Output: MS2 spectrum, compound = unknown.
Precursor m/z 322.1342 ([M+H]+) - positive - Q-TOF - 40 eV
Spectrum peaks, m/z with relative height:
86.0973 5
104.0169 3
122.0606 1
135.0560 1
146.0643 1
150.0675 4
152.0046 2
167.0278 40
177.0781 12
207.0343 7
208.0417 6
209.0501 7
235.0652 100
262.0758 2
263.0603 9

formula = C14H19N5O2S
smiles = COc1ccc(-n2cnnc2SC(C)C(=O)NC(C)C)cn1
name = 2-{[4-(6-methoxypyridin-3-yl)-4H-1,2,4-triazol-3-yl]sulfanyl}-N-(propan-2-yl)propanamide
